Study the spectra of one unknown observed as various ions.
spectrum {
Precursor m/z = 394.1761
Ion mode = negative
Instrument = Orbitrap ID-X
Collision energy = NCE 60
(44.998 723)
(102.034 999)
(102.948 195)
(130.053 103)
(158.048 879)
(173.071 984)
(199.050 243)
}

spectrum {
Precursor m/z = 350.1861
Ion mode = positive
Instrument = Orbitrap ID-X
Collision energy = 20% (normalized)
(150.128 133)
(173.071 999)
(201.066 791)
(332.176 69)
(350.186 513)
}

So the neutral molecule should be 349.1779 from 394.1761 as [M+HCOO]-, 349.1788 from 350.1861 as [M+H]+.
- Which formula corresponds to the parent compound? C21H23N3O2
- Base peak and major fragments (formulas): from the [M+H]+ precursor, 332.176 C21H22N3O+, 201.066 C11H9N2O2+, 173.071 C10H9N2O+, 150.128 C10H16N+
- In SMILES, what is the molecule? c1ccc2c(=O)n(C)nc(CC(=O)Nc3ccc(CCCC)cc3)c2c1
